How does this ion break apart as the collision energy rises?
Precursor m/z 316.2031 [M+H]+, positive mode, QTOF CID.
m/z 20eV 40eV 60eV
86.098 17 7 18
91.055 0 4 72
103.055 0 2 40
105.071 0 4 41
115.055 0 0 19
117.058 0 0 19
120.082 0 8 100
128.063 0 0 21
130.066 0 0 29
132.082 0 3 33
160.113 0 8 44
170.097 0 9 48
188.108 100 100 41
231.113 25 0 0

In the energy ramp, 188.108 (C12H14NO+) starts as the base peak and 120.082 (C8H10N+) ends as it.
fragments: 231.113 C13H15N2O2+; 188.108 C12H14NO+; 170.097 C12H12N+; 160.113 C11H14N+; 132.082 C9H10N+; 130.066 C9H8N+; 128.063 C10H8+; 120.082 C8H10N+
formula: C18H25N3O2
smiles: CN(C(=O)NC(CN1CCCC1=O)c1ccccc1)C1CCC1
